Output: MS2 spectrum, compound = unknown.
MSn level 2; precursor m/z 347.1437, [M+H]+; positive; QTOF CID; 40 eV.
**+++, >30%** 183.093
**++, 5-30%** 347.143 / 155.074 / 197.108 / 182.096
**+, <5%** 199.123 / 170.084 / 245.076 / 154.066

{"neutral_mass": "346.1351", "precursor_ion": "C18H23N2O3S+", "fragments": "199.123 C13H15N2+; 197.108 C13H13N2+; 183.093 C12H11N2+; 182.096 C13H12N+", "formula": "C18H22N2O3S", "name": "1-(methoxymethyl)-N-{1-[4-(pyridin-3-yl)phenyl]ethyl}cyclopropane-1-sulfonamide", "smiles": "C(OC)C1(S(=O)(=O)NC(C)c2ccc(-c3cccnc3)cc2)CC1"}
